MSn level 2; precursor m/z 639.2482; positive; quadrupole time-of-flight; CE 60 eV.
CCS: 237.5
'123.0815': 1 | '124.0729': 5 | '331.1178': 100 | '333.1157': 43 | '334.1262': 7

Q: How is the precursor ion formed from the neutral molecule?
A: [2M+Na]+
Q: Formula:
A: C16H21ClN2O2
Q: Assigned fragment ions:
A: 331.1178 C16H21ClN2NaO2+, 124.0729 C5H11NNaO+
Q: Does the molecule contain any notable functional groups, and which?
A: alcohol, urea, benzene ring, piperidine, aryl chloride
Q: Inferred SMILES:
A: O=C(NCC1(c2ccc(Cl)cc2)CC1)N1CCCC(O)C1
